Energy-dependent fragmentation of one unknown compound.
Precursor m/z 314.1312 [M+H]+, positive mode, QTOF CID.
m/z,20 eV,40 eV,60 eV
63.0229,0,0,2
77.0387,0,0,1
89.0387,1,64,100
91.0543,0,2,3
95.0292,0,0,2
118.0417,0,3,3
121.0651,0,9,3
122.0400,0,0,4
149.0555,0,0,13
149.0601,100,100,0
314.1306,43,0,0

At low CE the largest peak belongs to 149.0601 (C9H9O2+); by high CE, 89.0387 (C7H5+) is largest.
1. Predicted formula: C17H16FN3O2
2. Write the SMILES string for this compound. COCc1ccc(C(=O)NCc2nc3cc(F)ccc3[nH]2)cc1
